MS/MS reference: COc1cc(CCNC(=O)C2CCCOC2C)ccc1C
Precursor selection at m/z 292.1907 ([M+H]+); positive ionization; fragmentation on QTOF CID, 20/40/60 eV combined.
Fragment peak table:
71.0498  4 = C4H7O+
77.0391  5 = C6H5+
79.0546  4 = C6H7+
81.0705  5 = C6H9+
91.0547  33 = C7H7+
99.0808  22 = C6H11O+
103.0546  5 = C8H7+
104.0625  4 = C8H8+
115.0546  10 = C9H7+
117.0703  16 = C9H9+
119.0495  4 = C8H7O+
119.0860  24 = C9H11+
127.0758  6 = C7H11O2+
134.0725  15 = C9H10O+
149.0962  100 = C10H13O+
166.1231  39 = C10H16NO+
174.0918  4 = C11H12NO+
192.1023  50 = C11H14NO2+
274.1803  7 = C17H24NO2+
292.1912  40 = C17H26NO3+
